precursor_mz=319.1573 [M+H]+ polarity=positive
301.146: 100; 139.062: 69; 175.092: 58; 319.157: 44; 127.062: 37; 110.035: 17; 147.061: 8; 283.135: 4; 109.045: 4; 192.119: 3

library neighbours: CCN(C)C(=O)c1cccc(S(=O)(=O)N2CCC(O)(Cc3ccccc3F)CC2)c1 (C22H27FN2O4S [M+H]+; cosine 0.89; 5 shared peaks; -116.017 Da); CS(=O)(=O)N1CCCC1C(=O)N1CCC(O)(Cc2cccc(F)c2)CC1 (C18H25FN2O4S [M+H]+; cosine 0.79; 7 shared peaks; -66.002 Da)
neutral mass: 318.1492
candidate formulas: C16H19FN4O2 (+2.6 ppm), C11H20ClFN8 (+5.3 ppm), C15H23FO6 (+6.8 ppm), C19H26S2 (+7.6 ppm), C11H17F3N8 (-8.8 ppm); 36 CHNOPSFCl formulas within 10 ppm
formula: C16H19FN4O2
fragments: 301.146 C16H18FN4O+, 175.092 C12H12F+, 139.062 C5H7N4O+
neutral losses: H2O (water) to 301.146
diagnostic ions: 109.045 = fluorobenzyl
name: 4-[(3-fluorophenyl)methyl]-1-(1-methyl-1H-1,2,4-triazole-3-carbonyl)piperidin-4-ol
smiles: Cn1cnc(C(=O)N2CCC(O)(Cc3cccc(F)c3)CC2)n1
instrument: Bruker timsTOF Pro 2
collision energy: 20 eV
ccs: 175.2
